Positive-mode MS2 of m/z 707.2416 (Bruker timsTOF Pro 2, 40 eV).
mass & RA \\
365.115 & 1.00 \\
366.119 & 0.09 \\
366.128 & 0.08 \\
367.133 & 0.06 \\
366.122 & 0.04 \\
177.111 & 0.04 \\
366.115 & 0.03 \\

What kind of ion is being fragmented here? [2M+Na]+. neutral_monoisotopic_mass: 342.1263. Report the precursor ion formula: C32H36N12NaO2S2+. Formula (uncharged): C16H18N6OS. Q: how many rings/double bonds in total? 11. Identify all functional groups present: amide; piperazine; thiophene; pyrazole; pyrimidine. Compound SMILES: Cc1nn(C)c2sc(C(=O)N3CCN(c4ncccn4)CC3)cc12. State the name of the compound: 2-(4-{1,3-dimethyl-1H-thieno[2,3-c]pyrazole-5-carbonyl}piperazin-1-yl)pyrimidine.
